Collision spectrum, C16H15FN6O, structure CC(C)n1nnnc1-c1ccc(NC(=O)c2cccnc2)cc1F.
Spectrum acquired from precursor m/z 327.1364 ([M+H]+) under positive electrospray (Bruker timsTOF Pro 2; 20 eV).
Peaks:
Product m/z  norm. int.  label
327.1370  0.11  C16H16FN6O+
285.0900  0.37  C13H10FN6O+
257.0839  1.00
242.0724  0.06
